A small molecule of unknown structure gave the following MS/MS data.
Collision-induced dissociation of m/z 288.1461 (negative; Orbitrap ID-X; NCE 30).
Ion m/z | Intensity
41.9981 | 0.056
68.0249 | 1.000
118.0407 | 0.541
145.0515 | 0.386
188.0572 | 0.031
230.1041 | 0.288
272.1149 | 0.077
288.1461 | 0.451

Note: [M-H]- assumed; M = 288.1461 + 1.0073 = 289.1534 Da.
Candidates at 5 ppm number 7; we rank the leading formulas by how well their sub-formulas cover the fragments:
C14H19N5O2 -1.7 ppm, 100%
C9H20ClN9 +1.2 ppm, 54%
C14H27NOS2 -0.1 ppm, 16%
C9H19F4N5O +2.8 ppm, 14%
A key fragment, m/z 41.9981, matches CNO- derived from C14H19N5O2 and has no counterpart in C9H20ClN9.
Final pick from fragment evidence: C14H19N5O2, at -1.7 ppm, RDBE 8.
Peak-by-peak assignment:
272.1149 C13H14N5O2-, loss of CH4
230.1041 C11H12N5O-, loss of C3H6O
188.0572 C8H6N5O-, loss of C6H12O
145.0515 C7H5N4-, loss of C7H13NO2
68.0249 C2H2N3-, loss of C12H16N2O2
41.9981 CNO-, loss of C13H18N4O; cyanate
Q: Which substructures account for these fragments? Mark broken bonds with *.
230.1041 *C(C)(C)NC(=O)c1ccc(-n2cncn2)nc1
188.0572 *NC(=O)c1ccc(-n2cncn2)nc1
145.0515 *c1ccc(-n2cncn2)nc1
68.0249 *n1cncn1
Best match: N-(3-hydroxy-2,3-dimethylbutan-2-yl)-6-(1H-1,2,4-triazol-1-yl)pyridine-3-carboxamide (C14H19N5O2), SMILES CC(C)(O)C(C)(C)NC(=O)c1ccc(-n2cncn2)nc1
